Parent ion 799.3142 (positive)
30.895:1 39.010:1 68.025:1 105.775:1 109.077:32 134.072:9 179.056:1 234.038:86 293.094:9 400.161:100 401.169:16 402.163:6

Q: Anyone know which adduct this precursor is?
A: [2M+H]+
Q: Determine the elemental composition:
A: C20H22FN5OS
Q: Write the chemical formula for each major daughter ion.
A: 400.161 C20H23FN5OS+
Q: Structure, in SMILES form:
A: Cc1nc(Cc2ccc(F)cc2)sc1C(=O)N1CC(N)C(c2ccnn2C)C1
Q: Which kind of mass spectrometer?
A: Bruker timsTOF Pro 2
Q: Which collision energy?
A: 60 eV
Q: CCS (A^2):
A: 278.4
